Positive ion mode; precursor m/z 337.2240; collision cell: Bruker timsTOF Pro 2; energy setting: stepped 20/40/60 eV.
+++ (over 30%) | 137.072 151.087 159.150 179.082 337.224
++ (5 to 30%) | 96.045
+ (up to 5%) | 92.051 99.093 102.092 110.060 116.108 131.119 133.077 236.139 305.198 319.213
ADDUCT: [M+H]+
FORMULA: C17H28N4O3
SMILES: COCCN1CCCN(C(=O)CCc2c(C)nc(C)[nH]c2=O)CC1
